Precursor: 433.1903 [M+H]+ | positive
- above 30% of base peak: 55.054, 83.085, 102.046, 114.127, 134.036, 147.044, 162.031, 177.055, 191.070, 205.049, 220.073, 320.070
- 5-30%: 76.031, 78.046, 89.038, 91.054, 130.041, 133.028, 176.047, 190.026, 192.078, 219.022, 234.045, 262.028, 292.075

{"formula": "C21H28N4O4S", "rdbe": "10", "smiles": "c1cc(OC)c(OC)c(OC)c1C(c1sc2ncnn2c1O)N(C)C1CCCCC1", "instrument": "Orbitrap ID-X, MSn scans merged into one pseudo-MS2", "collision_energy": "merged NCE 20/30/40/60"}
